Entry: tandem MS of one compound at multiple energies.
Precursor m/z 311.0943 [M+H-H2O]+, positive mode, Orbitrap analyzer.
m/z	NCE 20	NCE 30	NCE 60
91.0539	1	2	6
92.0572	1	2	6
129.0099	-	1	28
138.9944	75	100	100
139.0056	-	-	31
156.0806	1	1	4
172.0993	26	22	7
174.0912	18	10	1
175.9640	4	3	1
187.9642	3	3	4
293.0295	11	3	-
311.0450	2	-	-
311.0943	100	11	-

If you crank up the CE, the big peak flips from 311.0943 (C18H16ClN2O+) to 138.9944 (C7H4ClO+).
Main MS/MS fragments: 174.0912 C11H12NO+, 172.0993 C11H12N2+, 138.9944 C7H4ClO+
Top-ranked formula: C18H17ClN2O2
Predicted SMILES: Cn1cc(C(O)CNC(=O)c2cccc(Cl)c2)c2ccccc21
